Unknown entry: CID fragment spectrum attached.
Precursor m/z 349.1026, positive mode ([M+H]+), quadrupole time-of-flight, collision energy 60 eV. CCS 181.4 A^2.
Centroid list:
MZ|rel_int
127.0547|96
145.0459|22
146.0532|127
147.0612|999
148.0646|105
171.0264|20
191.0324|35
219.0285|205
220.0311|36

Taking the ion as [M+H]+, the neutral mass is 349.1026 - 1.0073 = 348.0953 Da.
Formula: C17H17FN2O3S, +2.7 ppm, RDBE 10 (one of 108 candidates at 10 ppm).
Observed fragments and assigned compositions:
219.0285 C12H8FOS+, loss of C5H10N2O2
191.0324 C11H8FS+, loss of C6H10N2O3
Assigned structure Cc1cc(C(=O)N2CCOC(C(N)=O)C2)sc1-c1ccc(F)cc1; molecular formula C17H17FN2O3S.
